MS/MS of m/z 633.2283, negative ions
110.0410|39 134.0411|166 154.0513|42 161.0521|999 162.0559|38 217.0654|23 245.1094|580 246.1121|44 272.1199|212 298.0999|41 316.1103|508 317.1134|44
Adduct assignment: [2M-H]-
Based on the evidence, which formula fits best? C16H16FN3O3
Tentative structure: O=C(NC(CC1CC1)C(=O)O)c1cnn(-c2ccc(F)cc2)c1
Instrument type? Bruker timsTOF Pro 2
Collision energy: 60 eV
Collision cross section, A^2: 249.1
